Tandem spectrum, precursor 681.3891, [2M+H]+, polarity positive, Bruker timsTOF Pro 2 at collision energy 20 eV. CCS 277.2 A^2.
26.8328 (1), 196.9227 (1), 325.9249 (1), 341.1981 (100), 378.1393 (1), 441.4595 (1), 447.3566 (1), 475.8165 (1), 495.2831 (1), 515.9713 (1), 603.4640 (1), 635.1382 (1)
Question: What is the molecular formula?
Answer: C19H24N4O2
Question: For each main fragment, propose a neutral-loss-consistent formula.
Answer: 341.1981 C19H25N4O2+
Question: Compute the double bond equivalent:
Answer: 10
